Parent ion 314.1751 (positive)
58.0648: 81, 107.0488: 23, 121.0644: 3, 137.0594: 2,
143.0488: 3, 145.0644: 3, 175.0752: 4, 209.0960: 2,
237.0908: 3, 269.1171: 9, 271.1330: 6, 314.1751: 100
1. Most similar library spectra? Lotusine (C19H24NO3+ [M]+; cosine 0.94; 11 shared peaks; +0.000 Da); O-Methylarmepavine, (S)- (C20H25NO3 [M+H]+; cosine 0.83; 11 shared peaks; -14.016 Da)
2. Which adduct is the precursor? [M]+
3. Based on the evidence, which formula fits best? C19H24NO3+
4. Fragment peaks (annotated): 271.1330 C17H19O3+; 269.1171 C17H17O3+; 175.0752 C11H11O2+; 107.0488 C7H7O+; 58.0648 C3H8N+
5. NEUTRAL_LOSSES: C2H7N (dimethylamine or ethylamine) to 269.1171
6. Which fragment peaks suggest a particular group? 107.0488 = hydroxybenzyl; 58.0648 = dimethyliminium
7. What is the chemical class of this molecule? Isoquinolines and derivatives
8. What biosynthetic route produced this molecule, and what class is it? Alkaloids / Tyrosine alkaloids
9. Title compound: Magnocurarine
10. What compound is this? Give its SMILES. COc1cc2c(cc1O)C(Cc1ccc(O)cc1)[N+](C)(C)CC2
11. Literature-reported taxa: Lindera megaphylla, Lindera angustifolia
12. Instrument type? Orbitrap ID-X
13. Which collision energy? merged NCE 20/45/60
